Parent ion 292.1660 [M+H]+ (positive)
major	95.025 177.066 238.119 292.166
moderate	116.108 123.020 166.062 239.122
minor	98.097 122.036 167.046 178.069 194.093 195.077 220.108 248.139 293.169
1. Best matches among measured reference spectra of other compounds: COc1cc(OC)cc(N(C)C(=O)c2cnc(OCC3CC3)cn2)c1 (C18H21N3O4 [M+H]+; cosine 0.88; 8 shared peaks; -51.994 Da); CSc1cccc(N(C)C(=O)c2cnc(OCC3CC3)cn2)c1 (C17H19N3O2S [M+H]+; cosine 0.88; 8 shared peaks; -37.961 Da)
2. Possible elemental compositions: C15H21N3O3 (+1.5 ppm), C14H26ClNO3 (-4.8 ppm), C8H18FN9O2 (+6.8 ppm); 14 CHNOPSFCl formulas within 10 ppm
3. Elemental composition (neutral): C15H21N3O3
4. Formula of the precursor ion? C15H22N3O3+
5. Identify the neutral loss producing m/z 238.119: C4H6
6. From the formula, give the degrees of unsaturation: 7
7. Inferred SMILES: CC1COCCN(C(=O)c2cnc(OCC3CC3)cn2)C1
8. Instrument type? Bruker timsTOF Pro 2
9. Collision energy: stepped 20/40/60 eV
10. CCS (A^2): 171.2
